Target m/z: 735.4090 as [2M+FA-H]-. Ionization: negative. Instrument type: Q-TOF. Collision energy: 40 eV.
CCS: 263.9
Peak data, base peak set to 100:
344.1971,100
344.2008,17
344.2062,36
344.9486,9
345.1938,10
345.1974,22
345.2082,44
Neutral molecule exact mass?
345.2052
Give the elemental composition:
C19H27N3O3
Top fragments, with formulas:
344.1971 C19H26N3O3-
